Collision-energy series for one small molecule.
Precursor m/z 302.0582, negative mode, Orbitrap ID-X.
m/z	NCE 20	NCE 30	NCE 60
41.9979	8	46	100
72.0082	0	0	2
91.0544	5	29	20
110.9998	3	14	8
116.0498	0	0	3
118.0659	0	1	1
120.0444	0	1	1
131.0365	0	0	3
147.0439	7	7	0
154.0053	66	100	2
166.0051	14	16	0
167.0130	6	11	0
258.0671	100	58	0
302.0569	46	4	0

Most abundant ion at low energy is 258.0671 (C15H13ClNO-); at high energy it is 41.9979 (CNO-).
- How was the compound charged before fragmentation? [M-H]-
- Anyone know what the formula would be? C16H14ClNO3
- Compound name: 2-[(4-chlorophenyl)formamido]-3-phenylpropanoic acid
- 2D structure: N(C(=O)c1ccc(Cl)cc1)C(Cc1ccccc1)C(=O)O
